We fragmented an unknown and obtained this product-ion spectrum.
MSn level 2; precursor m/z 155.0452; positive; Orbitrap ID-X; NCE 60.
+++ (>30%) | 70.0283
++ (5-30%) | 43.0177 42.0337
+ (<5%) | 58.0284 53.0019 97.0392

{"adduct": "[M+H]+", "formula": "C6H6N2O3", "smiles": "O=C(O)Cn1cnccc1=O"}
